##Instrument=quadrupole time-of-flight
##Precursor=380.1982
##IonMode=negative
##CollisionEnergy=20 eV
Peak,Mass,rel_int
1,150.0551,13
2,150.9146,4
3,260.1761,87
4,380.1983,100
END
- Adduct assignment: [M-H]-
- What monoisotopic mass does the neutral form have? 381.2052
- Based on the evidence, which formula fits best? C22H27N3O3
- Fragment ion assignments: 150.0551 C8H8NO2-
- Any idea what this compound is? N-({1-[(methylcarbamoyl)methyl]cyclohexyl}methyl)-2-(pyridin-3-yloxy)benzamide
- Structure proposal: CNC(=O)CC1(CNC(=O)c2ccccc2Oc2cccnc2)CCCCC1
